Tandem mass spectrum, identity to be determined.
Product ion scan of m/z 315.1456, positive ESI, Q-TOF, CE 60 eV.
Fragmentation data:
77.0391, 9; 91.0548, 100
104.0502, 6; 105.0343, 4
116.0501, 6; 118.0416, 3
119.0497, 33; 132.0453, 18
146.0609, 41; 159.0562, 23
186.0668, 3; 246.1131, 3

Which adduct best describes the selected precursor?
[M+H]+
Determine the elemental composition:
C16H18N4O3
Structure, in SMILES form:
CC1(C(=O)O)CCN(C(=O)c2ccccc2Cn2cncn2)C1
